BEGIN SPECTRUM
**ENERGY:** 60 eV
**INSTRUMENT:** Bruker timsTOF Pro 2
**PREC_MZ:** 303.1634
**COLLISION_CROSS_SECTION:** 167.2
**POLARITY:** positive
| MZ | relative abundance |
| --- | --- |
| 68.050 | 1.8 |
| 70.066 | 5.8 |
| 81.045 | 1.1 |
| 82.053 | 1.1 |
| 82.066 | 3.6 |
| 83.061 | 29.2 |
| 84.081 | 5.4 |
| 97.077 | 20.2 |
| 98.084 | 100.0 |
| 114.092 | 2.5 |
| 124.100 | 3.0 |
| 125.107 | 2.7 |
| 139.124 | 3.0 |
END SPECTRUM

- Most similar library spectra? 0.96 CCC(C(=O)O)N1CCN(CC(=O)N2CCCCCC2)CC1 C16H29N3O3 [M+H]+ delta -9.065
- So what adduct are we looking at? [M+H]+
- Which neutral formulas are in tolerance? C16H22N4S (-1.3 ppm), C10H21F3N4O3 (-1.5 ppm), C13H20F2N4O2 (+2.3 ppm), C16H27FS2 (+7.6 ppm), C19H18N4 (+9.9 ppm); 21 CHNOPSFCl formulas within 10 ppm
- Predicted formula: C13H20F2N4O2
- Annotate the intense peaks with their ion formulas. 139.124 C8H15N2+, 98.084 C5H10N2+, 97.077 C5H9N2+, 84.081 C5H10N+, 83.061 C4H7N2+, 82.066 C5H8N+, 70.066 C4H8N+
- Compound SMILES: CCC(C(=O)O)N1CCN(Cc2nccn2C(F)F)CC1
